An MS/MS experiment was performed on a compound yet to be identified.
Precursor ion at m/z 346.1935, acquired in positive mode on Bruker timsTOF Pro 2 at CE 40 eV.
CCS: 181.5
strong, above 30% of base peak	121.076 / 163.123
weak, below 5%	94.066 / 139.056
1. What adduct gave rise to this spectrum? [M+H]+
2. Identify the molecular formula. C19H24FN3O2
3. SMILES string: COc1ccc(F)cc1CC(=O)NC1CCCc2cn(C(C)C)nc21
